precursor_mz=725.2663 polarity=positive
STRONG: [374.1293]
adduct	[2M+Na]+
neutral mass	351.1394
formula	C17H19F2N3O3
instrument	Bruker timsTOF Pro 2
collision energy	20/40/60 eV combined
ccs	246.2
